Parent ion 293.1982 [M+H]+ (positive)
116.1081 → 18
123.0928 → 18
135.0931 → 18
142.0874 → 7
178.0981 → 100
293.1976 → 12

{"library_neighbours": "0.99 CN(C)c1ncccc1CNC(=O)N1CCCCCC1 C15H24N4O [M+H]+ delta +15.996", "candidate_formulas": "C8H24N10S (+1.1 ppm), C14H29ClN2O2 (-2.8 ppm), C15H24N4O2 (+3.4 ppm), C15H32OS2 (+5.0 ppm), C10H22F2N8 (-9.0 ppm); 11 CHNOPSFCl formulas within 10 ppm", "formula": "C15H24N4O2", "fragments": "178.0981 C9H12N3O+; 123.0928 C7H11N2+; 116.1081 C6H14NO+", "smiles": "C1(CO)CCN(C(=O)NCc2cccnc2N(C)C)CC1", "name": "N-{[2-(dimethylamino)pyridin-3-yl]methyl}-4-(hydroxymethyl)piperidine-1-carboxamide", "instrument": "Bruker timsTOF Pro 2", "collision_energy": "20 eV", "ccs": "171.7"}
